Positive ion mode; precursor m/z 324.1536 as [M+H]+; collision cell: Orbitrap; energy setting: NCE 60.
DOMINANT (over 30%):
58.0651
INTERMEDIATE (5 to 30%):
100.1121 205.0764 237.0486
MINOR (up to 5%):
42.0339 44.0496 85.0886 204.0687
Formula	C19H21N3S
Smiles	C(C(C)CN(C)C)N1c2ccccc2Sc2ccc(C#N)cc21
Name	Cyamemazine
